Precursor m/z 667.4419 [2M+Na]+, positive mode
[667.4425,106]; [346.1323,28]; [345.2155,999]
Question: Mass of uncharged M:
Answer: 322.2256
Question: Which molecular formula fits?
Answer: C18H30N2O3
Question: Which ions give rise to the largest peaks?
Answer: 345.2155 C18H30N2NaO3+
Question: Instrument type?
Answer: Bruker timsTOF Pro 2
Question: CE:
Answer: 20/40/60 eV combined
Question: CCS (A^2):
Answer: 254.8
